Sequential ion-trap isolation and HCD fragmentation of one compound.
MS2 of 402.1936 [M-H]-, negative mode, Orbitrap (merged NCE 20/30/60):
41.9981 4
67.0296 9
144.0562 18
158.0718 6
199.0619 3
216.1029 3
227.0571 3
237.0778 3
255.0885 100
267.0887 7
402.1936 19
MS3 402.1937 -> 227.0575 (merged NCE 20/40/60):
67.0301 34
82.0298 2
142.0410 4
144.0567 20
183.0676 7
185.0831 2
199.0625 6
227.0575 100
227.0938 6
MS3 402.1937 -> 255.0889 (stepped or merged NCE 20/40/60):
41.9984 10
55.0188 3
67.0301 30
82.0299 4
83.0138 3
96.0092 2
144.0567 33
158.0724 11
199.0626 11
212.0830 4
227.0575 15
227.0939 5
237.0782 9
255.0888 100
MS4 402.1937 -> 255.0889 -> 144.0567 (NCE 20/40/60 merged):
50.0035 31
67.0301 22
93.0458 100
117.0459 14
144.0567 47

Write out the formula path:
C23H24N5O2- -(C10H13N)-> C13H11N4O2- -(C5H5NO2)-> C8H6N3-
formula: C23H25N5O2
smiles: Cc1cc(C)c(N2CC(C(=O)NCc3ccnc(-n4ccnc4)c3)CC2=O)c(C)c1
